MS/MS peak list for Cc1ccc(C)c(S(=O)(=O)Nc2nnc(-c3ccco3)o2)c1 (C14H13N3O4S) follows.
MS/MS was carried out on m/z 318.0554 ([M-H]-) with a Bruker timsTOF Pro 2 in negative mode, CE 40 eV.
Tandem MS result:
{209.0393, 100}  {169.0337, 74}(C8H9O2S-)  {105.0714, 36}(C8H9-)  {149.0240, 24}  {63.9634, 9}(O2S-)  {103.9691, 7}  {145.0774, 5}  {79.0192, 4}  {121.0659, 3}  {121.0684, 3}  {79.0215, 2}
Collision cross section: 172.1
